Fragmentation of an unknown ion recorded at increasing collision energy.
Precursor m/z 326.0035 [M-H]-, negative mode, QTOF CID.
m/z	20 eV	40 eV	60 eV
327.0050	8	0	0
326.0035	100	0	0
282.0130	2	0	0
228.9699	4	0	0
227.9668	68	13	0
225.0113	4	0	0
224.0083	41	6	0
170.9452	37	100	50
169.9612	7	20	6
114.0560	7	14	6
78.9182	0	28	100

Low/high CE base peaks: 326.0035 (C13H13BrNO4-) / 78.9182 (Br-).
FRAGMENTS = 227.9668 C8H7BrNO2-; 224.0083 C10H11BrN-; 170.9452 C6H4BrO-; 114.0560 C5H8NO2-; 78.9182 Br-
FORMULA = C13H14BrNO4
SMILES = O=C(O)C1CCN(C(=O)COc2ccc(Br)cc2)C1
